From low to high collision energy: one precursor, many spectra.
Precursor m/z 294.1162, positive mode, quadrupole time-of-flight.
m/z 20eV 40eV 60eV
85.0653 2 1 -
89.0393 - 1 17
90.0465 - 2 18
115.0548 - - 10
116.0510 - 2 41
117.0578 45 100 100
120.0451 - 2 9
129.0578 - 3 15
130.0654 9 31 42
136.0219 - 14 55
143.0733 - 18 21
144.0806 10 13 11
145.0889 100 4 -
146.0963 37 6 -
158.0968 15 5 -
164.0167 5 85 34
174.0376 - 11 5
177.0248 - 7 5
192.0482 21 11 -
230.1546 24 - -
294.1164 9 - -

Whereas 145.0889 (C10H11N+) is the most intense fragment under gentle conditions, 117.0578 (C8H7N+) prevails under harsh ones.
The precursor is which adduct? [M+H]+
Predicted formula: C15H19NO3S
Top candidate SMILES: O=S(=O)(C1CCOCC1)N1CC2(CC2)c2ccccc21
So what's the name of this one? 1'-(oxane-4-sulfonyl)-1',2'-dihydrospiro[cyclopropane-1,3'-indole]
